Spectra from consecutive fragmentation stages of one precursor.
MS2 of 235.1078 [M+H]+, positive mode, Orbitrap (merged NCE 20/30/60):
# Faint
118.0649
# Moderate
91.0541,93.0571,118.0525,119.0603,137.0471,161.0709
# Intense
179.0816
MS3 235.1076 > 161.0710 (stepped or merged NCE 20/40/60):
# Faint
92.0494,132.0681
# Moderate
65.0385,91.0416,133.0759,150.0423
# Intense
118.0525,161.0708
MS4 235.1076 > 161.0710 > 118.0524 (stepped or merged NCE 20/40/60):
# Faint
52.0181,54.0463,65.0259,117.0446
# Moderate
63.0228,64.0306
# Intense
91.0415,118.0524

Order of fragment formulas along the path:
C12H15N2O3+ -(C3H6O2)-> C9H9N2O+ -(C2H3O)-> C7H6N2+
Q: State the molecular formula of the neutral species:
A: C12H14N2O3
Q: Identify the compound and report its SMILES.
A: CC1Nc2ccc(C(=O)O)cc2NC(=O)C1C
